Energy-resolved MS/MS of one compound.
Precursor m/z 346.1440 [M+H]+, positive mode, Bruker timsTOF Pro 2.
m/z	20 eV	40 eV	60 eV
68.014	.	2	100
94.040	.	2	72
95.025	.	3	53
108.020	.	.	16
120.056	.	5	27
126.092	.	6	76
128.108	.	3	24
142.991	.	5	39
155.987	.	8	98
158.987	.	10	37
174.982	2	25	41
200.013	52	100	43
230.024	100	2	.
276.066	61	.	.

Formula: C14H23N3O5S
Smiles: CCOC(=O)c1cn[nH]c1S(=O)(=O)N1CCOC(C(C)(C)C)C1
